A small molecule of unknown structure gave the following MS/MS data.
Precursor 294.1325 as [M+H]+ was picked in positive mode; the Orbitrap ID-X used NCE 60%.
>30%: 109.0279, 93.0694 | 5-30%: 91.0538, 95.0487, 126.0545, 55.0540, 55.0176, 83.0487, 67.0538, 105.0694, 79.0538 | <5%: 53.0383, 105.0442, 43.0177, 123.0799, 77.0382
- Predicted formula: C15H19NO5
- SMILES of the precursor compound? c1(C)coc(C(=O)NC2CCOC3(C2)CC(C(=O)O)C3)c1
